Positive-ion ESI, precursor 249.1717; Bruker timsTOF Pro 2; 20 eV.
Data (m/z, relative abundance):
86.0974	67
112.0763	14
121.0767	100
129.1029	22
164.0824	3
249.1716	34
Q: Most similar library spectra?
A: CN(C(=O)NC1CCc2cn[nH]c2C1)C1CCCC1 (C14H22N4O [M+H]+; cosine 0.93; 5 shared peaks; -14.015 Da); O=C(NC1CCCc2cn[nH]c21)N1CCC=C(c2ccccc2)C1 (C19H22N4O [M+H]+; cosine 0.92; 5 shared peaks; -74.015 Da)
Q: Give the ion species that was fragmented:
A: [M+H]+
Q: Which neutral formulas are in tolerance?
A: C13H20N4O (+2.9 ppm), C11H25N2O2P (-3.8 ppm), C12H25ClN2O (-4.5 ppm), C13H28S2 (+4.8 ppm); 6 CHNOPSFCl formulas within 10 ppm
Q: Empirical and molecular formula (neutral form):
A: C13H20N4O
Q: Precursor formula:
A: C13H21N4O+
Q: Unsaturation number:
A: 6
Q: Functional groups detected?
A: urea, pyrrolidine, pyrazole
Q: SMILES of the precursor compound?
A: CC1CCCN1C(=O)NC1CCc2cn[nH]c2C1
